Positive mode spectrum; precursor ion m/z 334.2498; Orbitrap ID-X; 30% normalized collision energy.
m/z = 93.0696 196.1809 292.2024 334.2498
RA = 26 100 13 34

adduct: [M+H]+
neutral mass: 333.2416
formula: C19H31N3O2
fragments: 292.2024 C16H26N3O2+, 196.1809 C11H22N3+, 93.0696 C7H9+
smiles: C(=O)(Nc1cnn(CCC(C)C)c1C(C)C)C1CC12CCOCC2
